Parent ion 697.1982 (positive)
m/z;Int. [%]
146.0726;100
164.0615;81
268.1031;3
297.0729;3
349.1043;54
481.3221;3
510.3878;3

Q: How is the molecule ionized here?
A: [2M+H]+
Q: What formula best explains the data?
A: C15H11F3N6O
Q: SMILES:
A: O=C(CNc1cc(-n2cnnn2)ccc1F)Nc1cc(F)ccc1F
Q: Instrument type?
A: Bruker timsTOF Pro 2
Q: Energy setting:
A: 40 eV
Q: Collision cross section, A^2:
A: 239.2
